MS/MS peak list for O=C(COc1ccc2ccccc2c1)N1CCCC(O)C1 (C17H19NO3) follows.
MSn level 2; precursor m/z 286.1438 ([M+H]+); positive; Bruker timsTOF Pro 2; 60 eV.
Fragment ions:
Strong, >30% | 82.066 [C5H8N+],84.081 [C5H10N+],127.055 [C10H7+],128.062 [C10H8+]
Medium, 5-30% | 68.050 [C4H6N+],77.039 [C6H5+],83.073 [C5H9N+],96.081 [C6H10N+],100.076 [C5H10NO+],114.092 [C6H12NO+],115.055 [C9H7+],116.062 [C9H8+],126.047 [C10H6+],126.093 [C7H12NO+],129.069 [C10H9+],144.057 [C10H8O+]
Weak, <5% | 80.050 [C5H6N+],86.061 [C4H8NO+],101.039,157.064 [C11H9O+]
Collision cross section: 171.1
